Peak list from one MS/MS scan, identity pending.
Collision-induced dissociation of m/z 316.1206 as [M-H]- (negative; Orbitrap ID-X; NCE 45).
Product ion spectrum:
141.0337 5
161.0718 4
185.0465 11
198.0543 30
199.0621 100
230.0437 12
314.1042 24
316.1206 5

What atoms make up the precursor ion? C18H14N5O-. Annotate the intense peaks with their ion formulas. 199.0621 C10H7N4O-; 198.0543 C10H6N4O-; 185.0465 C9H5N4O-. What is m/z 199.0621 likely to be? C10H7N4O-. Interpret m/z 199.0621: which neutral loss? C8H7N. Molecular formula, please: C18H15N5O. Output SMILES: O=C1NNc2nc(CN3Cc4ccccc4C3)nc3cccc1c23.
